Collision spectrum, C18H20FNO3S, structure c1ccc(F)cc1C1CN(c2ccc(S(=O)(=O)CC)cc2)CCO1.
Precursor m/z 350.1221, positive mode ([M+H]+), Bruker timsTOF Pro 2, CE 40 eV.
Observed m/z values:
• 104.050 14 (C7H6N+)
• 109.045 23 (C7H6F+)
• 118.065 12 (C8H8N+)
• 151.009 9 (C7H5NOS+)
• 212.087 59 (C14H11FN+)
• 213.094 58
• 226.103 100 (C15H13FN+)
• 239.111 18
• 257.121 20
• 260.054 24 (C14H11FNOS+)
• 305.088 21 (C16H16FNO2S+)
• 306.095 12 (C16H17FNO2S+)
